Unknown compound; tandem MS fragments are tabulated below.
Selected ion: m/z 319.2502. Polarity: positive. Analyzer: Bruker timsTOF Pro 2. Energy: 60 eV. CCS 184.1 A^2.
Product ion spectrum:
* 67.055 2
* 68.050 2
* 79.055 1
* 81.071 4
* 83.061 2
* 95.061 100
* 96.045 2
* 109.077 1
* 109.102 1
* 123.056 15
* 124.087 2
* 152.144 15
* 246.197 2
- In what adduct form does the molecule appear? [M+H]+
- Give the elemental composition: C18H30N4O
- Elucidated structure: CN(C)C(C(=O)N1CCC(C2CCCC2)CC1)c1cncn1C
